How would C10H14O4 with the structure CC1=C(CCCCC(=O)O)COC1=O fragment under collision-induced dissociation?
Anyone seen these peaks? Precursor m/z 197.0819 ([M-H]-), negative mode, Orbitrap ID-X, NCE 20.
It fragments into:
s 30-100% | 153.0917 [C9H13O2-]	179.0709 [C10H11O3-]	197.0812 [C10H13O4-]
m 5-30% | 135.0813 [C9H11O-]	165.0190
w 0-5% | 55.0186 [C3H3O-]	125.0968 [C8H13O-]
